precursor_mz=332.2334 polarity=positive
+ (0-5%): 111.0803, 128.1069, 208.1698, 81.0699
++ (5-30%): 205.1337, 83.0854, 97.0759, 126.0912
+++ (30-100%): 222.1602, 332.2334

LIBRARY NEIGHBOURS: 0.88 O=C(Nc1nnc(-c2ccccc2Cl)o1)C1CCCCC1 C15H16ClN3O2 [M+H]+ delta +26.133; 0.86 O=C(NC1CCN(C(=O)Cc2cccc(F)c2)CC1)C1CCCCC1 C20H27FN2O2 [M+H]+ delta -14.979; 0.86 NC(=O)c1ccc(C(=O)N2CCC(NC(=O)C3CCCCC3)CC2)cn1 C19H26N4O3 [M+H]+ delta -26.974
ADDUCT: [M+H]+
FORMULA: C19H29N3O2
FRAGMENTS: 222.1602 C12H20N3O+; 208.1698 C13H22NO+; 205.1337 C12H17N2O+; 128.1069 C7H14NO+; 126.0912 C7H12NO+; 111.0803 C7H11O+; 97.0759 C5H9N2+; 83.0854 C6H11+
GROUPS: amide
SMILES: O=C(CC1CCCC1)NC1CCC(c2nc(CC3CC3)no2)CC1
INSTRUMENT: Orbitrap ID-X
COLLISION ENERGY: 20% (normalized)
